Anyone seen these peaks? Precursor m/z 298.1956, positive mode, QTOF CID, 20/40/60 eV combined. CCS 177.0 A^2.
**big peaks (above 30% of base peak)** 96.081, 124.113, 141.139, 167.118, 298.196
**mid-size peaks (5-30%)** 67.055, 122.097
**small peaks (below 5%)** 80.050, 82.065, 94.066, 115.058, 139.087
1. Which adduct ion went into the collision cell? [M+H]+
2. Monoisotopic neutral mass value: 297.1875
3. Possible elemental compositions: C15H27N3OS (+2.8 ppm), C13H29FNO3P (+4.8 ppm), C11H27N3O6 (-5.6 ppm), C17H28ClNO (+8.0 ppm); 12 CHNOPSFCl formulas within 10 ppm
4. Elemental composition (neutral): C15H27N3OS
5. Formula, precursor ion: C15H28N3OS+
6. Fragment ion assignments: 167.118 C9H15N2O+, 141.139 C8H17N2+, 124.113 C8H14N+, 122.097 C8H12N+, 96.081 C6H10N+
7. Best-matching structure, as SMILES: C1CC(SC)CC1NC(=O)NC1CCN2CCCCC12
